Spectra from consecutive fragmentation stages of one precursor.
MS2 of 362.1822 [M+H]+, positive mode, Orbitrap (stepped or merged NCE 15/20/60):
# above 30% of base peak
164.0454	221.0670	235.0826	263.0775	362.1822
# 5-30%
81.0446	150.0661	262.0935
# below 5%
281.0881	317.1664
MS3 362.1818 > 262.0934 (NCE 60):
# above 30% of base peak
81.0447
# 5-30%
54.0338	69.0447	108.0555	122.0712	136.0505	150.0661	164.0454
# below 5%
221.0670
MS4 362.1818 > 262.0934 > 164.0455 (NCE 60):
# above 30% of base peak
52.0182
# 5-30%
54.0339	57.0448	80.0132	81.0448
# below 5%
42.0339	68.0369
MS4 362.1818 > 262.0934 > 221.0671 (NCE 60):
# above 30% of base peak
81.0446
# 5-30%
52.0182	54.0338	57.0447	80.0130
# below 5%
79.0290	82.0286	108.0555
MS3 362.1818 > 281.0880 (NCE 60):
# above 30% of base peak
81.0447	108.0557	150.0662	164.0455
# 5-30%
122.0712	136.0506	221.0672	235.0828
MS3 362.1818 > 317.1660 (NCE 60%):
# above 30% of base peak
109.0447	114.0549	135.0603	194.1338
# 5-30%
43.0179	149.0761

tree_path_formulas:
C17H24N5O4+ -(C6H12O)-> C11H12N5O3+ -(C2H3N)-> C9H9N4O3+
What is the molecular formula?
C17H23N5O4
Compound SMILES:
O=C(CCc1nc2c(=O)n(C)c(=O)n(C)c2[nH]c1=O)NC1CCCCC1
